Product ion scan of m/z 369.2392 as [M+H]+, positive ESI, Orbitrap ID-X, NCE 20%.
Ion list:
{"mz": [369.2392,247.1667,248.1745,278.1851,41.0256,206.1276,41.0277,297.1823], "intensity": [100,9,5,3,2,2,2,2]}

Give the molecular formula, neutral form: C20H28N6O. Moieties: alcohol, benzene ring, imidazole, pyrimidine. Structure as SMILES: CCC(CO)Nc1nc(N(C)Cc2ccccc2)c2ncn(C(C)C)c2n1. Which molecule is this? Aftin-4.
